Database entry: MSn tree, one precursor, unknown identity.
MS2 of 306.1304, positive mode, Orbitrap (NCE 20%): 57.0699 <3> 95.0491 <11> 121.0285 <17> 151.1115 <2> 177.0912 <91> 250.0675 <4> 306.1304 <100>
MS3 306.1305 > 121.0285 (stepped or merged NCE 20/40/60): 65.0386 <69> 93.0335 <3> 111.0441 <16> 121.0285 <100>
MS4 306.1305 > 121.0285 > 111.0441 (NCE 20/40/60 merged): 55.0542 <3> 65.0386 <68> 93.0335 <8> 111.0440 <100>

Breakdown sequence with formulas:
C17H18F2NO2+ -(C10H13F2N)-> C7H5O2+
Question: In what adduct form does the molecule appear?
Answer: [M+H]+
Question: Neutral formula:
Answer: C17H17F2NO2
Question: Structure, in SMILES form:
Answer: CCCCOc1ccc(C(=O)Nc2ccc(F)cc2F)cc1
